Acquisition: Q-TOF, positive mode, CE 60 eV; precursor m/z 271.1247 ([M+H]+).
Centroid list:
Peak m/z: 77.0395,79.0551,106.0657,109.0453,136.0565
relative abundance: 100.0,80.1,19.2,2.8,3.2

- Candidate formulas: C10H23ClN2O2S (+2.0 ppm), C16H15FN2O (+2.2 ppm), C16H18N2S (-6.1 ppm); 23 CHNOPSFCl formulas within 10 ppm
- what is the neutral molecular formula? C16H15FN2O
- Annotated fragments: 136.0565 C8H7FN+, 106.0657 C7H8N+
- Groups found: amide; benzene ring; pyridine; aryl fluoride
- Candidate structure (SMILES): CCc1cccc(C(=O)N2CCc3cc(F)ccc32)n1
